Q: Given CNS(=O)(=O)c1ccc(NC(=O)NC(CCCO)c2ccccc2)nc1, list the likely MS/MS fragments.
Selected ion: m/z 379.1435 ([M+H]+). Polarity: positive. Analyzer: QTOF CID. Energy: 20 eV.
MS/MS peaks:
#Peak m/z	height	label
231.0553	100
131.0865	42	C10H11+
214.0290	17
149.0969	9	C10H13O+
166.1235	7	C10H16NO+
233.0523	7
188.0492	5
379.1448	3	C17H23N4O4S+
